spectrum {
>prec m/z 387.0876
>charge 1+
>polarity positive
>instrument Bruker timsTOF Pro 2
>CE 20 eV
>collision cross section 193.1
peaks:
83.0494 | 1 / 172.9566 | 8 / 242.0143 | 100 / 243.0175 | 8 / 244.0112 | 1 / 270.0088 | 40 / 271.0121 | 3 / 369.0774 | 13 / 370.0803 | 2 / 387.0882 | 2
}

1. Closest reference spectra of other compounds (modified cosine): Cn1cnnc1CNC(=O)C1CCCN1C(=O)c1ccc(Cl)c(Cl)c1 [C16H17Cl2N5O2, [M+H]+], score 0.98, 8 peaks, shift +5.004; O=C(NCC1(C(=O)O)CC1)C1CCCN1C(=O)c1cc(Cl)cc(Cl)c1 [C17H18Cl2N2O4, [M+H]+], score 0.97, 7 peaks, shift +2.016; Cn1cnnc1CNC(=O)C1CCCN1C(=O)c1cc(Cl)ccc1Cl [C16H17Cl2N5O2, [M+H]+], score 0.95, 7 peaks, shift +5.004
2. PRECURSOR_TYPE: [M+H]+
3. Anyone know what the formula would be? C17H20Cl2N2O4
4. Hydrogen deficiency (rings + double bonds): 8
5. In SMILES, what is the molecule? CCC(CNC(=O)C1CCCN1C(=O)c1cc(Cl)cc(Cl)c1)C(=O)O
